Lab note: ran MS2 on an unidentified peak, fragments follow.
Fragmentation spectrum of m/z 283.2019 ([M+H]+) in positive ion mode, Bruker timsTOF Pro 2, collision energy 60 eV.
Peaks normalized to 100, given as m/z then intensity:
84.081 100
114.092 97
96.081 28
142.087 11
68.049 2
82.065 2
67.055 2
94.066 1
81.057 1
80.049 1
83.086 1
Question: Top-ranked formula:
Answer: C15H26N2O3
Question: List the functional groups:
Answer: carboxylic acid, amide, tertiary amine, piperidine
Question: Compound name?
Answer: 1-{[cyclohexyl(methyl)carbamoyl]methyl}piperidine-2-carboxylic acid
Question: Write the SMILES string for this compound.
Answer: CN(C(=O)CN1CCCCC1C(=O)O)C1CCCCC1
